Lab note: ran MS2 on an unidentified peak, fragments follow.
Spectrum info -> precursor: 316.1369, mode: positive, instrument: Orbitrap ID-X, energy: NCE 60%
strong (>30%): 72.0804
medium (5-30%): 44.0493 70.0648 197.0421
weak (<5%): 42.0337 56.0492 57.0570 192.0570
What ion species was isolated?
[M+H]+
Exact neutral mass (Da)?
315.1293
Which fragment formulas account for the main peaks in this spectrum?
197.0421 C13H9S+, 72.0804 C4H10N+, 70.0648 C4H8N+, 57.0570 C3H7N+, 44.0493 C2H6N+, 42.0337 C2H4N+
Suggest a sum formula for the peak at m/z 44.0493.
C2H6N+
Candidate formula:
C18H21NO2S
Calc. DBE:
9
Suggested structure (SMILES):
CN(C)CCOc1cccc2c1Sc1ccccc1CC2O
Which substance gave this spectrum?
6-[2-(dimethylamino)ethoxy]-10,11-dihydrodibenzo[b,f]thiepin-10-ol
